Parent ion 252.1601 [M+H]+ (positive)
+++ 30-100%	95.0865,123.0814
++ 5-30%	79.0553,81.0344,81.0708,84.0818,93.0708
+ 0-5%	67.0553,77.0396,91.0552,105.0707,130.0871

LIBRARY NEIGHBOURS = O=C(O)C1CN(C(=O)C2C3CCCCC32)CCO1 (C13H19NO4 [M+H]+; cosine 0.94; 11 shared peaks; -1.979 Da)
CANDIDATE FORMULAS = C7H21N7OS (0.0 ppm), C14H21NO3 (+2.7 ppm), C12H23F2NS (+3.6 ppm), C12H18FN5 (-7.2 ppm); 8 CHNOPSFCl formulas within 10 ppm
FORMULA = C14H21NO3
DIAGNOSTIC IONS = 84.0818 = tetrahydropyridinium (piperidine type)
GROUPS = carboxylic acid; amide; piperidine
SMILES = O=C(O)C1CCCCN1C(=O)C=C1CCCCC1
INSTRUMENT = Bruker timsTOF Pro 2
COLLISION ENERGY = 40 eV
CCS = 158.8
